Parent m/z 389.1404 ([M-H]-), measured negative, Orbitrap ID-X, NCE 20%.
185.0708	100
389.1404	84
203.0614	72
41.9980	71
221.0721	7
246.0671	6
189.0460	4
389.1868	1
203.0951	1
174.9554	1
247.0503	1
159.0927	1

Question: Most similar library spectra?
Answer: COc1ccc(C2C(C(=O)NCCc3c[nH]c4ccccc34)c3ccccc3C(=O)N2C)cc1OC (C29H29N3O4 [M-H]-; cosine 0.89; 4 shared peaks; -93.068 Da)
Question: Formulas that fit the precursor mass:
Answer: C18H28Cl2N2O3 (-0.1 ppm), C10H28ClN8O2PS (-1.4 ppm), C22H19FN4O2 (-3.9 ppm); 63 CHNOPSFCl formulas within 5 ppm
Question: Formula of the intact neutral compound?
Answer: C22H19FN4O2
Question: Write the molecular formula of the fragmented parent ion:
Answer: C22H18FN4O2-
Question: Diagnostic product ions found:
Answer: 41.9980 = cyanate
Question: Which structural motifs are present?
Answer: amide; benzene ring; indole; pyrimidine; aryl fluoride
Question: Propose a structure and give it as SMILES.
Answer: O=C(Cn1cnc(-c2ccc(F)cc2)cc1=O)NCCc1c[nH]c2ccccc12
